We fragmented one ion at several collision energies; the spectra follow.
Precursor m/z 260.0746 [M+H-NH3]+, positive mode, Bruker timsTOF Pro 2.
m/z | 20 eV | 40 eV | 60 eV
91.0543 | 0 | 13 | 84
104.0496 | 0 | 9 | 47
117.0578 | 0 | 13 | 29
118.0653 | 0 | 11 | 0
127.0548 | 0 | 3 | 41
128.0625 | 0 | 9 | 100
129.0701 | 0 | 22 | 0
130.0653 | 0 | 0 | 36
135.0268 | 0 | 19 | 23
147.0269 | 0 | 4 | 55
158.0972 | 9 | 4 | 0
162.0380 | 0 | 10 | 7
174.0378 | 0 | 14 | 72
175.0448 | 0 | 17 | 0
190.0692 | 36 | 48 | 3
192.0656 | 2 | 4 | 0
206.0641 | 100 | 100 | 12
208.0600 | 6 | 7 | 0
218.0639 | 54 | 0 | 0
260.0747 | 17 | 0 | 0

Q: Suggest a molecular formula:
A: C14H16N2O2S
Q: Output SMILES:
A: CCc1sc(=O)n(CCC(N)=O)c1-c1ccccc1
